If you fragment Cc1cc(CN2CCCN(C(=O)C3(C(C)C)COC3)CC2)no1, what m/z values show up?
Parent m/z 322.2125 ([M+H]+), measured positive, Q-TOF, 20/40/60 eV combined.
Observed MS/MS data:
69.0706 (5, C5H9+), 97.0653 (4, C6H9O+), 122.0602 (2, C7H8NO+), 153.1033 (3, C8H13N2O+), 154.1232 (8, C9H16NO+), 166.1233 (9, C10H16NO+), 184.1339 (6, C10H18NO2+), 194.1293 (2, C10H16N3O+), 209.1657 (2, C12H21N2O+), 239.1761 (4, C13H23N2O2+), 262.1921 (4, C15H24N3O+), 274.1921 (2, C16H24N3O+), 292.2026 (23, C16H26N3O2+), 322.2134 (100, C17H28N3O3+)
CCS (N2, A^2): 178.3
